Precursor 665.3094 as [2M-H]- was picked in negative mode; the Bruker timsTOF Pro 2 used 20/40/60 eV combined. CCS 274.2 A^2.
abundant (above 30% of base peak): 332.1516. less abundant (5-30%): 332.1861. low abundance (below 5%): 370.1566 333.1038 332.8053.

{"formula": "C19H19N5O", "rdbe": "13"}
